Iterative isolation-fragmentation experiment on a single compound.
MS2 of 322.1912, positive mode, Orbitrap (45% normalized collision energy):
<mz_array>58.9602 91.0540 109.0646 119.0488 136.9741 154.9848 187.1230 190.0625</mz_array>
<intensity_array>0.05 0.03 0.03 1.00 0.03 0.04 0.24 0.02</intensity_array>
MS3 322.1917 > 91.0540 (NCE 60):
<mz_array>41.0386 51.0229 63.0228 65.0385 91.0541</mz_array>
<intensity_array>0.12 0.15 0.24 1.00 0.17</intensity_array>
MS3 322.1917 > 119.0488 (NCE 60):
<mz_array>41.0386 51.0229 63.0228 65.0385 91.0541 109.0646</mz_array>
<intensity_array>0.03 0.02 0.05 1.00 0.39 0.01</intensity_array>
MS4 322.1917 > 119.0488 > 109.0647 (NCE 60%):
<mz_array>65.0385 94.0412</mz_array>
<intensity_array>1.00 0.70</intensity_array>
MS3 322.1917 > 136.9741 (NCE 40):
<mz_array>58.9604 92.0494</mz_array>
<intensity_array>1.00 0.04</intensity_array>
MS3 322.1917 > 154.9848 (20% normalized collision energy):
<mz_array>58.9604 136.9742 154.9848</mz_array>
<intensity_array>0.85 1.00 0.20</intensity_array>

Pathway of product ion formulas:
C20H24N3O+ -(C13H17N3O)-> C7H7+
C20H24N3O+ -(C12H17N3)-> C8H7O+
- Precursor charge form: [M+H-H2O]+
- What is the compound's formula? C20H25N3O2
- What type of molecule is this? Benzene and substituted derivatives / Anilides
- What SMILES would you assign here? Cc1ccc(C(=O)NCCCCCC(=O)Nc2ccccc2N)cc1
